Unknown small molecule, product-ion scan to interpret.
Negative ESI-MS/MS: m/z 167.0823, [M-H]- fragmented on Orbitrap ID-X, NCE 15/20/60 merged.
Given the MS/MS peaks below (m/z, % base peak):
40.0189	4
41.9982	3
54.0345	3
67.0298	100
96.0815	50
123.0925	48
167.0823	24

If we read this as [M-H]-, the neutral should be 167.0823 + 1.0073 = 168.0896 Da.
Result: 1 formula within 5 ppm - C8H12N2O2, -1.8 ppm, RDBE 4.
So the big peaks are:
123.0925 C7H11N2-, loss of carbon dioxide (CO2)
67.0298 C3H3N2-, loss of C5H8O2
Fragment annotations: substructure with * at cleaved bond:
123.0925 *c1ccnn1CC(C)C
67.0298 *c1ccnn1*
Best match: 1-ISOBUTYL-1H-PYRAZOLE-5-CARBOXYLIC ACID (C8H12N2O2), SMILES CC(C)Cn1nccc1C(=O)O
